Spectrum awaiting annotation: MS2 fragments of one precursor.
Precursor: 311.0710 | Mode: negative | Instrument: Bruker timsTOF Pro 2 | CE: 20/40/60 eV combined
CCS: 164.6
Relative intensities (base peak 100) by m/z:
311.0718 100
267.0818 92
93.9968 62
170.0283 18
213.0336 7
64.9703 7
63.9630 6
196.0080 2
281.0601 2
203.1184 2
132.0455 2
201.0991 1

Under [M-H]-, neutral M equals 311.0710 + 1.0073 = 312.0783 Da.
69 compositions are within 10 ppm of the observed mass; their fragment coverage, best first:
C13H16N2O5S +0.9 ppm, 100%
C11H18F2N2O2S2 +1.6 ppm, 99%
C10H17FN2O6S -2.8 ppm, 98%
C13H16N2O5S was retained as the molecular formula: +0.9 ppm, RDBE 7, best fragment agreement.
What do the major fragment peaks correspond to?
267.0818 C12H15N2O3S-, loss of carbon dioxide (CO2)
213.0336 C8H9N2O3S-, loss of C5H6O2
170.0283 C7H8NO2S-, loss of C6H7NO3
93.9968 CH4NO2S-, loss of C12H11NO3
64.9703 HO2S-, loss of C13H14N2O3
Substructure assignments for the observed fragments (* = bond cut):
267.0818 *C1CCN(C(=O)c2cccc(S(=O)(=O)NC)c2)C1
213.0336 *N(*)C(=O)c1cccc(S(=O)(=O)NC)c1
170.0283 *c1cccc(S(=O)(=O)NC)c1
93.9968 *S(=O)(=O)NC
Taken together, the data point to CNS(=O)(=O)c1cccc(C(=O)N2CCC(C(=O)O)C2)c1 (C13H16N2O5S).
